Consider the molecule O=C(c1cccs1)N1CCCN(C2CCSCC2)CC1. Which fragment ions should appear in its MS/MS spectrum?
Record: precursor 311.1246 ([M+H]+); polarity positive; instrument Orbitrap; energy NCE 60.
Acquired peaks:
mz,intensity,formula
110.990,100,C5H3OS+
101.042,20,C5H9S+
58.995,17,C2H3S+
67.054,15,C5H7+
168.048,9,C8H10NOS+
140.016,3,C6H6NOS+
156.084,2,C8H14NS+
